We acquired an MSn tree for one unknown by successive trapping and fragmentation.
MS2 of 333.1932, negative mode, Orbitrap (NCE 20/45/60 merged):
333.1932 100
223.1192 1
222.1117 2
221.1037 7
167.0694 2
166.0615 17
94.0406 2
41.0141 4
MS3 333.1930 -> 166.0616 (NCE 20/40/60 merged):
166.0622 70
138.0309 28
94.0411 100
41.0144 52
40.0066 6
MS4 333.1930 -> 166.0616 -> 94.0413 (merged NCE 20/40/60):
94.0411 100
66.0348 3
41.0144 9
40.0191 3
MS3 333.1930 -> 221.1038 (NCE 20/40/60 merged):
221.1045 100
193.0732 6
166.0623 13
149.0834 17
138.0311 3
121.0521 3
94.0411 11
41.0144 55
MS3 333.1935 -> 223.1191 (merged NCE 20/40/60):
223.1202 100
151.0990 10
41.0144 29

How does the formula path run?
C17H25N4O3- -(C10H17NO)-> C7H8N3O2- -(C3H4O2)-> C4H4N3-
C17H25N4O3- -(C7H12O)-> C10H13N4O2-
C17H25N4O3- -(C7H10O)-> C10H15N4O2-
{"adduct": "[M-H]-", "formula": "C17H26N4O3", "smiles": "C=CC(C)(CC)C(=O)N1CCC(c2nc(C(=O)OCC)n[nH]2)CC1"}
